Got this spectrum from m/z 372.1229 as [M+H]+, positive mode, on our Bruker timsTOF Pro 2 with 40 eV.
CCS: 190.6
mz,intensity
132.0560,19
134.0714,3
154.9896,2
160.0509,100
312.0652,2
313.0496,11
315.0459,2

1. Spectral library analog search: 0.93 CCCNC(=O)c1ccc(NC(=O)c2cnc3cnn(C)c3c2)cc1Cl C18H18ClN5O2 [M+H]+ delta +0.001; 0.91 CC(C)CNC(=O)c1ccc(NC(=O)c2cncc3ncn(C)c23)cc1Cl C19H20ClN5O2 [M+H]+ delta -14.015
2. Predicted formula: C18H18ClN5O2
3. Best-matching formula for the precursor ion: C18H19ClN5O2+
4. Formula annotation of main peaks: 313.0496 C15H10ClN4O2+; 160.0509 C8H6N3O+; 132.0560 C7H6N3+
5. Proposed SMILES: n1cn(C)c2c(C(=O)Nc3ccc(C(=O)NCCC)c(Cl)c3)cncc12
